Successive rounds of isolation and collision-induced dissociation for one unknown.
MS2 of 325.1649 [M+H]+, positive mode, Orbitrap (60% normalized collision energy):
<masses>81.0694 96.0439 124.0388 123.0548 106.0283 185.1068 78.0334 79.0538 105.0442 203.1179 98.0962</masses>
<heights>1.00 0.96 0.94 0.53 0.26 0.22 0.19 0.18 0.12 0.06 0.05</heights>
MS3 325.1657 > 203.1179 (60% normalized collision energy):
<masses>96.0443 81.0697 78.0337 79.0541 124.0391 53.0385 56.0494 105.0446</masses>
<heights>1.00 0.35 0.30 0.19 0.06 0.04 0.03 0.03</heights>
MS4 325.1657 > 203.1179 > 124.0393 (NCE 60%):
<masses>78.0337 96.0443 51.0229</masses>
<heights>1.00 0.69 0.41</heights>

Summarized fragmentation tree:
C18H21N4O2+ -(C6H6N2O)-> C12H15N2O+
{"formula": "C18H20N4O2", "smiles": "O=C(NC1CCCCC1NC(=O)c1ccccn1)c1ccccn1"}
